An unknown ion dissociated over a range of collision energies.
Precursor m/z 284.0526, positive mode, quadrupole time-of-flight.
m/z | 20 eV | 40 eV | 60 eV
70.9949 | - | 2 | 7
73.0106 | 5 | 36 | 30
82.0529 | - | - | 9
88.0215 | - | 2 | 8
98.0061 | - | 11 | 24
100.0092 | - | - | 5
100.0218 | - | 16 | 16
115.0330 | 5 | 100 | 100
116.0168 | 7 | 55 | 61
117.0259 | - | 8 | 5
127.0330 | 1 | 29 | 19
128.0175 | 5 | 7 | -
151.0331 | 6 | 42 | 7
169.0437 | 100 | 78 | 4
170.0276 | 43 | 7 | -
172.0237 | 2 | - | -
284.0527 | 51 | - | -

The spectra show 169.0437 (C7H9N2OS+) as the strongest signal at low energy, with 115.0330 (C4H7N2S+) taking its place at high energy.
Adduct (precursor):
[M+H]+
What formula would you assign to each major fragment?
169.0437 C7H9N2OS+, 151.0331 C7H7N2S+, 127.0330 C5H7N2S+, 116.0168 C4H6NOS+, 115.0330 C4H7N2S+, 100.0218 C4H6NS+, 98.0061 C4H4NS+, 73.0106 C3H5S+
What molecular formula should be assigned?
C11H13N3O2S2
Which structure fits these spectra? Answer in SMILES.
Cc1csc(=O)n1CCc1nc(C2CSC2)no1
